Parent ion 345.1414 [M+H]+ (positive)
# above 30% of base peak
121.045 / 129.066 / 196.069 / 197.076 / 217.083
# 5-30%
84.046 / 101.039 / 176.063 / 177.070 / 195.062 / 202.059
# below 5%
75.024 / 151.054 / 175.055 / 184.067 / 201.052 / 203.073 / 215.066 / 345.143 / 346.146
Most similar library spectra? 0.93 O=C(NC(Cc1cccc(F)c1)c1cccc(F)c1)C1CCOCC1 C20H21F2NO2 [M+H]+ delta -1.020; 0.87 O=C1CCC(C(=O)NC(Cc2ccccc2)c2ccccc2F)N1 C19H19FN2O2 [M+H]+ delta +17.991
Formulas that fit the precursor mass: C14H16N8O3 (-1.2 ppm), C19H18F2N2O2 (+1.4 ppm), C12H23F3N4S2 (+7.3 ppm); 72 CHNOPSFCl formulas within 10 ppm
Chemical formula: C19H18F2N2O2
Fragment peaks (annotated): 217.083 C14H11F2+; 197.076 C14H10F+; 129.066 C5H9N2O2+
Predicted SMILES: O=C1CCC(C(=O)NC(Cc2cccc(F)c2)c2cccc(F)c2)N1
Record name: N-[1,2-bis(3-fluorophenyl)ethyl]-5-oxopyrrolidine-2-carboxamide
Instrument: Bruker timsTOF Pro 2
Collision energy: 20/40/60 eV combined
Collision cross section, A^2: 181.9
